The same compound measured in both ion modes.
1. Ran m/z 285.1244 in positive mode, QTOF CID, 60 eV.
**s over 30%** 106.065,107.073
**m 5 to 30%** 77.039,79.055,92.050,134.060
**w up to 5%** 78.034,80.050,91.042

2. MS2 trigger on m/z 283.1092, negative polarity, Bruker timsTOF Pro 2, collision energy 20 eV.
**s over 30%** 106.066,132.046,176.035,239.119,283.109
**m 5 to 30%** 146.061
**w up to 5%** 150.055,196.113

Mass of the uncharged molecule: 284.1171 from 285.1244 as [M+H]+, 284.1165 from 283.1092 as [M-H]-.
Formula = C16H16N2O3
Fragments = from the [M+H]+ precursor, 107.073 C7H9N+; 106.065 C7H8N+; 92.050 C6H6N+; 79.055 C6H7+; 77.039 C6H5+
Smiles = Cc1ccc(CC(=O)Nc2ccc(C(=O)O)c(C)c2)cn1
